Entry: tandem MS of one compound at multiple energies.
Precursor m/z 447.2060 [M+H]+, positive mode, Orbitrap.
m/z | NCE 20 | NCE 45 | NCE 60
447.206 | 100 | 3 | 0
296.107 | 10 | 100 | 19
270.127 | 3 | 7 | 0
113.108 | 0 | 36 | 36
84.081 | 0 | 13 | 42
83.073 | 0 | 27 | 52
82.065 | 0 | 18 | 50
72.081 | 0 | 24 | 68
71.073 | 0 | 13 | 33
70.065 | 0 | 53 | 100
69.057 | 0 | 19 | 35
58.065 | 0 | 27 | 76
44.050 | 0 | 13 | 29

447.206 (C22H31N4O4S+) rules the low-energy spectrum, and 70.065 (C4H8N+) rules the high-energy one.
FRAGMENTS	296.107 C13H18N3O3S+; 113.108 C6H13N2+; 84.081 C5H10N+; 83.073 C5H9N+; 82.065 C5H8N+; 72.081 C4H10N+; 71.073 C4H9N+; 70.065 C4H8N+
FORMULA	C22H30N4O4S
SMILES	Cc1ccccc1OCCNC(=O)Nc1cccc(S(=O)(=O)N2CCCN(C)CC2)c1
